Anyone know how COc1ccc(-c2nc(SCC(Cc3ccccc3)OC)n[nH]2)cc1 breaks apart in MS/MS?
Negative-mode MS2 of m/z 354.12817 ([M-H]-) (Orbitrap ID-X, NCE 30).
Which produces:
57.97570 3
118.03039 3
162.00227 13
205.03177 100
206.03966 8
307.07886 6
322.10254 24
354.12863 4
